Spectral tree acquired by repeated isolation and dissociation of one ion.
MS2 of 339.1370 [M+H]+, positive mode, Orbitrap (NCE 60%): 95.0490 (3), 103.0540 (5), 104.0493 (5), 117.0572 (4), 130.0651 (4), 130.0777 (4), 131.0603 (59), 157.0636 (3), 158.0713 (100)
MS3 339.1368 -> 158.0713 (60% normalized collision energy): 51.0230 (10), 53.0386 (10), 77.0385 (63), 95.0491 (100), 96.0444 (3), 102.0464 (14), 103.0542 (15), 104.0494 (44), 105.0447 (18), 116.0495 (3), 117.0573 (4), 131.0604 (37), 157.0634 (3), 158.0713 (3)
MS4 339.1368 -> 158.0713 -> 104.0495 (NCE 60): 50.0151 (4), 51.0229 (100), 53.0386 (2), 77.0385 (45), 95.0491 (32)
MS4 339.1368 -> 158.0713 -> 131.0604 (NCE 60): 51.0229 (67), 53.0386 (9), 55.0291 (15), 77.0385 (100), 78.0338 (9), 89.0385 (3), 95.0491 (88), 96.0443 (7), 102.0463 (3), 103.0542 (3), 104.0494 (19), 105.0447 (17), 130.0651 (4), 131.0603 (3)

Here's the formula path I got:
C19H20ClN4+ -(C10H12ClN)-> C9H8N3+ -(C2H2N2)-> C7H6N+
C19H20ClN4+ -(C10H12ClN)-> C9H8N3+ -(CHN)-> C8H7N2+
- Give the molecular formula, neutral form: C19H19ClN4
- Molecular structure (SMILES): Clc1cccc(C2(CNC(c3ccccc3)c3ncn[nH]3)CC2)c1
